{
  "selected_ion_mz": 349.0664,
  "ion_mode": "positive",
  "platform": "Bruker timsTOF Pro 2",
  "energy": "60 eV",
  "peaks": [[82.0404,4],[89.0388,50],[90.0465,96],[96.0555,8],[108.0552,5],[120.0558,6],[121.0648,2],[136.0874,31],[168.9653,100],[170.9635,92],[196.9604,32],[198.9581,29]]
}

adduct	[M+H]+
formula	C15H17BrN4O
smiles	Cc1ccc(C(=O)NCCc2nncn2C2CC2)cc1Br
